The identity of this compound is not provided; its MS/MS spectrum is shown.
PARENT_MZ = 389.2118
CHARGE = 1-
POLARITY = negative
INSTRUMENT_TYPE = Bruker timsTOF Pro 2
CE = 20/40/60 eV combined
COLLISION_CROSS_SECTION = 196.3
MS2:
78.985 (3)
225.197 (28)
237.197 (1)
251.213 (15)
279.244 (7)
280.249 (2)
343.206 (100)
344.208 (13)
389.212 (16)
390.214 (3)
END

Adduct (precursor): [M+HCOO]-. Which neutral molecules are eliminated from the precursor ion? CH2O2 (formic acid from the adduct) to 343.206. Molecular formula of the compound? C17H32N2O3S. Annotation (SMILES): CC(C)(C)C1CCCC(NC(=O)CN2CCS(=O)(=O)CC2)CC1.
